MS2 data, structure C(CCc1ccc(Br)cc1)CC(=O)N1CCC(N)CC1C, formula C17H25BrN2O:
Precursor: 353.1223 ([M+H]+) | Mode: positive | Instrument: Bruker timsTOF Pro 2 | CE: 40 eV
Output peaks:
70.067 25
98.097 999
116.064 276
132.093 22
168.966 177
170.959 21
194.979 114
CCS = 171.5
